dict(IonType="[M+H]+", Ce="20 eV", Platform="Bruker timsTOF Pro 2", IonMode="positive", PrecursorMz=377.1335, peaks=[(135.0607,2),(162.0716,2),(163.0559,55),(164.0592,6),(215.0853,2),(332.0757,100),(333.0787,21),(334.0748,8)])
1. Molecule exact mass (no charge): 376.1257
2. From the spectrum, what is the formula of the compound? C19H21FN2O3S
3. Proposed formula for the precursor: C19H22FN2O3S+
4. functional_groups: amide, sulfonamide, benzene ring, aryl fluoride
5. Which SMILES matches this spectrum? CN(C)S(=O)(=O)c1ccccc1CNC(=O)C1CC1c1ccccc1F
6. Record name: N-{[2-(dimethylsulfamoyl)phenyl]methyl}-2-(2-fluorophenyl)cyclopropane-1-carboxamide
